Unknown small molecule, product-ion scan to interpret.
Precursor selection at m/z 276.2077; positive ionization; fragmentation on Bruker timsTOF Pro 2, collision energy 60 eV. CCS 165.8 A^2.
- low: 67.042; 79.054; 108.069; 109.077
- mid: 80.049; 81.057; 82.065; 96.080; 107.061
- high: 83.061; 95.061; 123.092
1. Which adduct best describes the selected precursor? [M+H]+
2. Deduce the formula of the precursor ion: C16H26N3O+
3. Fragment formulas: 123.092 C7H11N2+, 83.061 C4H7N2+, 82.065 C5H8N+, 81.057 C5H7N+, 80.049 C5H6N+
4. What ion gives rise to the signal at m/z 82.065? C5H8N+
5. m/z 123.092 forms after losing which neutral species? C9H15NO
6. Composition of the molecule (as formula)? C16H25N3O
7. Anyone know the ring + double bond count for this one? 6
8. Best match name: 1-(2-cyclopropyl-3,3-dimethylazetidin-1-yl)-2-methyl-2-(1-methyl-1H-pyrazol-4-yl)propan-1-one
9. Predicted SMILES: c1nn(C)cc1C(C)(C)C(=O)N1CC(C)(C)C1C1CC1
